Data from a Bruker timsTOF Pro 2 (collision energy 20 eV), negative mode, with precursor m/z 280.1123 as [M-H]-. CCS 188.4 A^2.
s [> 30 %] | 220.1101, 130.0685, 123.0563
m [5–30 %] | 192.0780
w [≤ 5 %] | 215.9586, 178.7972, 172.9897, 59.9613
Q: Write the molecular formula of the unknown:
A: C13H19N3O2S
Q: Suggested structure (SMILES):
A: Cn1cc(NC(=O)N2CCSC(C)(C)C2)ccc1=O
Q: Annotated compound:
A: 2,2-dimethyl-N-(1-methyl-6-oxo-1,6-dihydropyridin-3-yl)thiomorpholine-4-carboxamide
